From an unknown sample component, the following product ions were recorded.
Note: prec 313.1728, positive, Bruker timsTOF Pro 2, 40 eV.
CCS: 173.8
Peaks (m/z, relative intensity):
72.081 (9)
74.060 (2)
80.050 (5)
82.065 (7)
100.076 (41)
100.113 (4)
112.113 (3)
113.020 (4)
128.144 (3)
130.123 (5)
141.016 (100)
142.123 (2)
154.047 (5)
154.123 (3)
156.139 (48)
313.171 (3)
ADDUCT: [M+H]+
NEUTRAL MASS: 312.1649
PRECURSOR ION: C16H23F2N2O2+
FRAGMENTS: 156.139 C9H18NO+, 141.016 C7H3F2O+, 100.076 C5H10NO+, 82.065 C5H8N+, 72.081 C4H10N+
DIAGNOSTIC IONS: 100.076 = methylene-morpholinium
FORMULA: C16H22F2N2O2
RDBE: 6
GROUPS: amide; tertiary amine; benzene ring; morpholine; aryl fluoride
SMILES: CC(C)CN1CCOC(CNC(=O)c2c(F)cccc2F)C1
